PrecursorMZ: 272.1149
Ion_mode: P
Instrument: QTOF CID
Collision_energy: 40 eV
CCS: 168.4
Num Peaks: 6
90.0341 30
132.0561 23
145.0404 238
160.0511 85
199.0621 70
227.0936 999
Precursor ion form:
[M+H]+
Candidate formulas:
C10H22FNO2S2 (+0.1 ppm), C7H19Cl2N7 (-1.0 ppm), C13H13N5O2 (+2.6 ppm), C8H14ClN9 (+5.7 ppm), C9H19ClFN3O3 (-8.4 ppm); 20 CHNOPSFCl formulas within 10 ppm
Which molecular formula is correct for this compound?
C13H13N5O2
Precursor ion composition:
C13H14N5O2+
What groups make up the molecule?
amide, benzene ring
What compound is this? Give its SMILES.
NC(=O)C(=O)Nc1ccc(-c2nc(C3CC3)n[nH]2)cc1
